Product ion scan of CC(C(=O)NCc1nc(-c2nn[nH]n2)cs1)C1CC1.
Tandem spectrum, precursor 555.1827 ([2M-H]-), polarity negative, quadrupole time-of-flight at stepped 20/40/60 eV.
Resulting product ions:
strong (>30%): 249.0823 277.0883 [C11H13N6OS-]
weak (<5%): 125.0181 [C5H5N2S-]
Collision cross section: 231.4
